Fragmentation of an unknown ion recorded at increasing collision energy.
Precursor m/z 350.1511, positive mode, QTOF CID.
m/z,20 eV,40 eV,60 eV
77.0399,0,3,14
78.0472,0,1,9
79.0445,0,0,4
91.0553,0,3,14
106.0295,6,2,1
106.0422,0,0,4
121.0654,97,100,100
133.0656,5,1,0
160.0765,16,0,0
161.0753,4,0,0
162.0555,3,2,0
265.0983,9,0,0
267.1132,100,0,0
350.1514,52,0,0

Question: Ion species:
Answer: [M+H]+
Question: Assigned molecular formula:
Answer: C20H19N3O3
Question: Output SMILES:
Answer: COc1ccc(CN(C(=O)c2cc(-c3cccnc3)on2)C2CC2)cc1
Question: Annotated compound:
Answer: N-cyclopropyl-N-[(4-methoxyphenyl)methyl]-5-(pyridin-3-yl)-1,2-oxazole-3-carboxamide
